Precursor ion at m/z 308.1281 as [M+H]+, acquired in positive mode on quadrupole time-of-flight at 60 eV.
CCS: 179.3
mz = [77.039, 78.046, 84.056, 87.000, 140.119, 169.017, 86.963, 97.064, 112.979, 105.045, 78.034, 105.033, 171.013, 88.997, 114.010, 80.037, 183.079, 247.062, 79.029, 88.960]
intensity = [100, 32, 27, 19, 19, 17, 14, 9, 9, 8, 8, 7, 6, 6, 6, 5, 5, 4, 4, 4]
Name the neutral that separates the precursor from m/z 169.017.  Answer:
C7H13N3
Candidate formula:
C14H18ClN5O
Structure, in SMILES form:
[nH]1nc(C2CC2)c(Cl)c1C(=O)Nc1cc(CCCC)n[nH]1
